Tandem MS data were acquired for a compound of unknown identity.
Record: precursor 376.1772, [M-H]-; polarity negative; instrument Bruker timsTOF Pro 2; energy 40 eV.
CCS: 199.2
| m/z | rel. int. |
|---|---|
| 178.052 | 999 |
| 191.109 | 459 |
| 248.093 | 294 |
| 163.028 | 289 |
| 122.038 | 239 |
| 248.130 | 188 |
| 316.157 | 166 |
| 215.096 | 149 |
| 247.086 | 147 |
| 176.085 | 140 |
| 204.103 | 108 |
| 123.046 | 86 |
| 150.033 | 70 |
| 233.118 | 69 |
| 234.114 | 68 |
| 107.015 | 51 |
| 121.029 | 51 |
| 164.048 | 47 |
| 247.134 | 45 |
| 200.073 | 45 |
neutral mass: 377.1838
precursor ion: C20H26NO6-
fragments: 248.130 C14H18NO3-, 248.093 C13H14NO4-, 191.109 C12H15O2-, 178.052 C9H8NO3-, 122.038 C7H6O2-
formula: C20H27NO6
rdbe: 8
groups: carboxylic acid, amide, methoxy, benzene ring
smiles: COc1cc(C(=O)N(CC(=O)O)C2CCOCC2)ccc1OC1CCCC1
name: 2-{1-[4-(cyclopentyloxy)-3-methoxyphenyl]-N-(oxan-4-yl)formamido}acetic acid
